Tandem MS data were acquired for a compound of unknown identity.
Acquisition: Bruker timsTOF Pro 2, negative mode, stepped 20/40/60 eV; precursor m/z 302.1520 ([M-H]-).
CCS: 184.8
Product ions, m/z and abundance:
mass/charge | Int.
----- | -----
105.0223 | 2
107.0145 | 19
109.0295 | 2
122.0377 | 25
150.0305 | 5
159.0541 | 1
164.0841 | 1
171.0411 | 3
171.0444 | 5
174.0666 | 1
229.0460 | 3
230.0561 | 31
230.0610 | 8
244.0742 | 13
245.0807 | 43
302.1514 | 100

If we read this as [M-H]-, the neutral should be 302.1520 + 1.0073 = 303.1593 Da.
21 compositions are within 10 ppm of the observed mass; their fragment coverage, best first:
C11H22ClN7O +6.1 ppm, 92%
C16H21N3O3 +3.2 ppm, 91%
C9H18FN9O2 +8.3 ppm, 91%
Parsimony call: C16H21N3O3 (+3.2 ppm, RDBE 8) beats C11H22ClN7O, which covers the fragments equally but needs more heteroatom kinds.
Interpretation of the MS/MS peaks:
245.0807 C12H11N3O3-, loss of C4H9
244.0742 C12H10N3O3-, loss of C4H10
230.0561 C11H8N3O3-, loss of C5H12
171.0444 C11H7O2-, loss of C5H13N3O
122.0377 C5H4N3O-, loss of C11H16O2
Rough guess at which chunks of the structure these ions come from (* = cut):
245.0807 *Oc1ccc(C(=O)Nc2cnn(C)c2)cc1OC
244.0742 *Oc1ccc(C(=O)Nc2cnn(C)c2)cc1OC
122.0377 *C(=O)Nc1cnn(C)c1
We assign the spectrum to 3-methoxy-N-(1-methyl-1H-pyrazol-4-yl)-4-(2-methylpropoxy)benzamide, formula C16H21N3O3, SMILES COc1cc(C(=O)Nc2cnn(C)c2)ccc1OCC(C)C.
